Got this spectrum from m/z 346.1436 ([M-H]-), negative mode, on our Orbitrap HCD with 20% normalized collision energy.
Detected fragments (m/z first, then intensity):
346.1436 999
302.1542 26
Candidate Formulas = C15H18FN7O2 (+0.8 ppm), C11H23F2N3O7 (+1.4 ppm), C14H25N3O5S (-1.8 ppm), C14H28ClF2NO2S (+3.3 ppm), C22H21NO3 (-3.6 ppm); 29 CHNOPSFCl formulas within 5 ppm
Formula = C22H21NO3
Smiles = c1(-c2ccccc2)[nH]c(O)c(CCCC)c(=O)c1C(=O)c1ccccc1
